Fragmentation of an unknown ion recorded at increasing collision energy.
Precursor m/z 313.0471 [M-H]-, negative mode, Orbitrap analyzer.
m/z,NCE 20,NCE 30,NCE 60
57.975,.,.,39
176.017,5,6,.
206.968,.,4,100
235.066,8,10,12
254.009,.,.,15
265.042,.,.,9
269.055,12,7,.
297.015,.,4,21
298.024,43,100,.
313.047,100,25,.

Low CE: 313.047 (C16H13N2OS2-) most intense. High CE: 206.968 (C8H3N2OS2-) most intense.
fragments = 298.024 C15H10N2OS2-, 297.015 C15H9N2OS2-, 206.968 C8H3N2OS2-
formula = C16H14N2OS2
smiles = CSc1nc2ccc(NC(=O)c3ccccc3C)cc2s1
